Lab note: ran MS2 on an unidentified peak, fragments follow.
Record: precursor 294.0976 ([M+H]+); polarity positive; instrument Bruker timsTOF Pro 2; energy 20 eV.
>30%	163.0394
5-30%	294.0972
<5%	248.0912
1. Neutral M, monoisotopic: 293.0899
2. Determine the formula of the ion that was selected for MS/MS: C14H16NO6+
3. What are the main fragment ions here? 163.0394 C9H7O3+
4. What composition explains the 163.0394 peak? C9H7O3+
5. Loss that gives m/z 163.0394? C5H9NO3
6. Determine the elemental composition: C14H15NO6
7. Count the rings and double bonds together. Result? 8
8. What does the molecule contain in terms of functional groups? carboxylic acid, amide, benzene ring, morpholine
9. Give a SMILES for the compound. O=C(O)C1CN(C(=O)c2cccc3c2OCCO3)CCO1
10. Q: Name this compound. 4-(2,3-dihydro-1,4-benzodioxine-5-carbonyl)morpholine-2-carboxylic acid
